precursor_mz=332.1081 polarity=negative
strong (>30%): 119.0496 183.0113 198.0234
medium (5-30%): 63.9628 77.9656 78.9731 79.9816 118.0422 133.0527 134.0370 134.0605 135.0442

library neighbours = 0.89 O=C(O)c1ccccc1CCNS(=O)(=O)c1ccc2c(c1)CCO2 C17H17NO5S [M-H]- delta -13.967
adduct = [M-H]-
candidate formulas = C16H16F5NO (+0.5 ppm), C16H19N3O3S (+2.0 ppm), C12H18F2N5O2P (-3.7 ppm), C18H20ClNO3 (+6.6 ppm); 67 CHNOPSFCl formulas within 10 ppm
formula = C16H19N3O3S
fragments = 198.0234 C8H8NO3S-; 183.0113 C8H7O3S-; 119.0496 C8H7O-
rdbe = 9
smiles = Cc1cn2c(n1)CCC(NS(=O)(=O)c1ccc3c(c1)CCO3)C2
name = N-{2-methyl-5H,6H,7H,8H-imidazo[1,2-a]pyridin-6-yl}-2,3-dihydro-1-benzofuran-5-sulfonamide
instrument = Bruker timsTOF Pro 2
collision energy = 60 eV
ccs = 182.7
